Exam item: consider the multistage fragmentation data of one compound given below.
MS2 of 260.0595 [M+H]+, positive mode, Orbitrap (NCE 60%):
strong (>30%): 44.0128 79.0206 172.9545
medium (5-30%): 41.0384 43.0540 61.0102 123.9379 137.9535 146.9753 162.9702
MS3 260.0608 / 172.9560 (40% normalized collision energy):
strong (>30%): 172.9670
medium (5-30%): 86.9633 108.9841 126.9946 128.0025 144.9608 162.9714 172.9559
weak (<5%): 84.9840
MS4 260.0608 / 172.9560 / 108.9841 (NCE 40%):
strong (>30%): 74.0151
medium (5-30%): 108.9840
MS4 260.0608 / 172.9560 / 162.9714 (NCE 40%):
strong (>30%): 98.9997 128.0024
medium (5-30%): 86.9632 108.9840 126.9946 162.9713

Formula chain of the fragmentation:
C12H16Cl2NO+, minus C5H13N gives C7H3Cl2O+, minus CHClO gives C6H2Cl+
FORMULA: C12H15Cl2NO
CLASS: Benzoic acids and derivatives
SMILES: CCCC(C)NC(=O)c1ccc(Cl)c(Cl)c1
